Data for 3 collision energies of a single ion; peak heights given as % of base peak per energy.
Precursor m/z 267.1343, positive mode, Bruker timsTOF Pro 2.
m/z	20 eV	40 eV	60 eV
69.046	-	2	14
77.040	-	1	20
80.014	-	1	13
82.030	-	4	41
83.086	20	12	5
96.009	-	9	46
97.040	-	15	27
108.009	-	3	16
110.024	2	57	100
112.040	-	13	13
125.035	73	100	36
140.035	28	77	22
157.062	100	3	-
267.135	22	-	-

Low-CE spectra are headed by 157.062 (C6H9N2O3+); high-CE spectra are headed by 110.024 (C5H4NO2+).
ADDUCT	[M+H]+
FRAGMENTS	157.062 C6H9N2O3+, 140.035 C6H6NO3+, 125.035 C5H5N2O2+, 112.040 C5H6NO2+, 110.024 C5H4NO2+, 108.009 C5H2NO2+, 97.040 C4H5N2O+, 96.009 C4H2NO2+
FORMULA	C13H18N2O4
SMILES	COC(=O)c1ncoc1CNC(=O)CCCC1CC1
